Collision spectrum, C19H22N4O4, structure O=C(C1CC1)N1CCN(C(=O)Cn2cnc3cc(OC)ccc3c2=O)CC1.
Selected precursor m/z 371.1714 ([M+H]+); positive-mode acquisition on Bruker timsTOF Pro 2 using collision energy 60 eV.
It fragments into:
MINOR (up to 5%): [162.055,117.021,102.034,99.091,77.038]
MODERATE (5 to 30%): [189.066]
MAJOR (over 30%): [160.040,159.056]
